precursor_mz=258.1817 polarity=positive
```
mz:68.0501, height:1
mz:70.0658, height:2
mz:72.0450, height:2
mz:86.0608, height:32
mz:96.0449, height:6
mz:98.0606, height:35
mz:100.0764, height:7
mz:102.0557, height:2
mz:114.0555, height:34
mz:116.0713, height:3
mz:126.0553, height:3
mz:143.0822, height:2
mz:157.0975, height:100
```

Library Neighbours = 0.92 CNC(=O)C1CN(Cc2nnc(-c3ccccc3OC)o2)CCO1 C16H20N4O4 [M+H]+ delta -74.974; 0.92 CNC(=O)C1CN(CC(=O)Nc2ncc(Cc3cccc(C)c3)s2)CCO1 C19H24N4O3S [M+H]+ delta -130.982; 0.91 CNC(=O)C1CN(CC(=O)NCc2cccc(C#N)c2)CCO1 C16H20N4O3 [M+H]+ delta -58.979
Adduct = [M+H]+
Formula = C12H23N3O3
Smiles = C1C(C(=O)NC)OCCN1CC(=O)NC(C)(C)C
Instrument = Bruker timsTOF Pro 2
Collision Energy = 40 eV
Ccs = 165.2
